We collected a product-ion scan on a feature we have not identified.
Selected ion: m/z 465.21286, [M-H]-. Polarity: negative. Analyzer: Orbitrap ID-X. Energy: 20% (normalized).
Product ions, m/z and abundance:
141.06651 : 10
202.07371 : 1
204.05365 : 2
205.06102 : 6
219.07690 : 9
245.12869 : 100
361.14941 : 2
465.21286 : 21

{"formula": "C25H30N4O5", "smiles": "COc1cc2ncn(CC(=O)NC(C(=O)NCCc3ccccc3)C(C)C)c(=O)c2cc1OC"}
